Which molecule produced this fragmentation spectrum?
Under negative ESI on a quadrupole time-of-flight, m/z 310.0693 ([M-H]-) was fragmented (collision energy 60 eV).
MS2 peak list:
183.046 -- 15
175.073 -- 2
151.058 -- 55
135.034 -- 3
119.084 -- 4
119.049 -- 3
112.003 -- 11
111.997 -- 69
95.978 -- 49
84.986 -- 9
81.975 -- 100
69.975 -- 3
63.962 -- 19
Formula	C13H17N3O2S2
Smiles	CSc1c[nH]nc1NS(=O)(=O)c1cccc(C(C)C)c1
